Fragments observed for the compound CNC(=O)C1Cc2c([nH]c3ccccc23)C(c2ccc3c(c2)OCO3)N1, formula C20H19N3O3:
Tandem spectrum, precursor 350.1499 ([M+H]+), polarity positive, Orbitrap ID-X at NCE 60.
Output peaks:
m/z (Th)	42.0337	87.0550	144.0805	191.0727	206.0963	234.0914	264.1018	274.0863
relative abundance	22	46	51	19	100	22	78	32
label	C2H4N+	C3H7N2O+	C10H10N+	C14H9N+	C15H12N+	C16H12NO+	C17H14NO2+	C18H12NO2+
